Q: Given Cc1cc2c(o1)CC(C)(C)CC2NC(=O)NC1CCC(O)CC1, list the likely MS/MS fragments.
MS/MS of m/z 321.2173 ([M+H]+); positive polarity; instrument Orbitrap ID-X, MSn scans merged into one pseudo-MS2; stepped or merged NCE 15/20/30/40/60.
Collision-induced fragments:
dominant (above 30% of base peak) | 163.112 [C11H15O+] / 180.138 [C11H18NO+]
intermediate (5-30%) | 43.018 [C2H3O+] / 105.070 [C8H9+] / 145.101 [C11H13+] / 122.096 [C8H12N+] / 91.054 [C7H7+] / 130.078 [C10H10+] / 107.073 [C7H9N+] / 79.054 [C6H7+] / 138.128 [C9H16N+] / 206.129 / 106.065 [C7H8N+]
minor (below 5%) | 81.070 [C6H9+] / 115.054 [C9H7+] / 93.070 [C7H9+]
